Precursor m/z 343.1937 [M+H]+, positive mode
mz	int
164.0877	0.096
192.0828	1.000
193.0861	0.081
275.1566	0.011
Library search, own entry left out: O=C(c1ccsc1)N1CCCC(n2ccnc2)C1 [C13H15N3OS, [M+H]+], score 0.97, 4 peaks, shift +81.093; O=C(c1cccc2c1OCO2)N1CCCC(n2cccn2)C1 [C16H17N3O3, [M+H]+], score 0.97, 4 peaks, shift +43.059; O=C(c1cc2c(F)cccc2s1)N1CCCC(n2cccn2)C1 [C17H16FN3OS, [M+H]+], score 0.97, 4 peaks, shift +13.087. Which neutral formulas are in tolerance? C19H23FN4O (+2.4 ppm), C9H21F3N10O (+3.6 ppm), C18H27FO5 (+6.3 ppm), C16H29F3O2S (+7.0 ppm), C17H33Cl2FO (-8.3 ppm); 41 CHNOPSFCl formulas within 10 ppm. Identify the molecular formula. C19H23FN4O. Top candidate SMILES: c1nccn1C1CCCC1NC(=O)c1ccc(N2CCCC2)c(F)c1. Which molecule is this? 3-fluoro-N-[2-(1H-imidazol-1-yl)cyclopentyl]-4-(pyrrolidin-1-yl)benzamide. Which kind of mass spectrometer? Bruker timsTOF Pro 2. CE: 40 eV. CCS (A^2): 188.2.
